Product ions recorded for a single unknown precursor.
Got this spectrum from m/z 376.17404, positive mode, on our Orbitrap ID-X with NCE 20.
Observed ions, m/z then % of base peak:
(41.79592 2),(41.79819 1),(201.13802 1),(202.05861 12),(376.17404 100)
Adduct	[M+H]+
Neutral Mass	375.1671
Formula	C19H20F3N5
Rdbe	11
Groups	benzene ring, imidazole, pyrimidine, trifluoromethyl
Smiles	CC(C)(C)c1nc2ccccc2n1C1CN(c2nccc(C(F)(F)F)n2)C1
